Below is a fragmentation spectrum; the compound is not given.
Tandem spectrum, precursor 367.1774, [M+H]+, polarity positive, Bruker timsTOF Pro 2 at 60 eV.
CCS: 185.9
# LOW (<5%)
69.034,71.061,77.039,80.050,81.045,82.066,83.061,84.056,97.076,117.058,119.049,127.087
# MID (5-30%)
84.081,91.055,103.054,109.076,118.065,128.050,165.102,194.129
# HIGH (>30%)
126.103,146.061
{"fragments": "146.061 C9H8NO+, 126.103 C6H12N3+, 109.076 C6H9N2+", "formula": "C20H22N4O3", "rdbe": "12", "groups": "amide; lactam; benzene ring; piperidine", "smiles": "O=C1Cc2ccc(CC(=O)N3CCCC(c4noc(C5CC5)n4)C3)cc2N1"}
